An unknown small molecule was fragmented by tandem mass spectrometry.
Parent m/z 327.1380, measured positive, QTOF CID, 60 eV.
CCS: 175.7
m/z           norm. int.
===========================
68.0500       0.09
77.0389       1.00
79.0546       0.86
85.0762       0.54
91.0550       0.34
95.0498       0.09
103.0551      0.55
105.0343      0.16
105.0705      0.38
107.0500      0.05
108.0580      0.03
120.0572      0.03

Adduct [M+H]+ -> M = 327.1380 - 1.0073 = 326.1307 Da
Of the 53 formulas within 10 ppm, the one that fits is C15H22N2O4S (+2.1 ppm, RDBE 6).
Sub-formulas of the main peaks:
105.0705 C8H9+, loss of C7H14N2O4S
105.0343 C7H5O+, loss of C8H18N2O3S
103.0551 C8H7+, loss of C7H16N2O4S
95.0498 C6H7O+, loss of C9H16N2O3S
91.0550 C7H7+, loss of C8H16N2O4S; benzyl/tropylium
85.0762 C4H9N2+, loss of C11H14O4S
79.0546 C6H7+, loss of C9H16N2O4S
77.0389 C6H5+, loss of C9H18N2O4S; phenyl
68.0500 C4H6N+, loss of C11H17NO4S
Matched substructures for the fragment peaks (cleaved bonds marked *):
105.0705 *c1ccc(CC)cc1*
105.0343 *c1ccc(OC)c(*)c1
103.0551 *c1ccc(CC)cc1*
85.0762 *N1CCN(*)CC1
The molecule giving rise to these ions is CCc1ccc(OC)c(S(=O)(=O)N2CCN(C(C)=O)CC2)c1 (C15H22N2O4S).
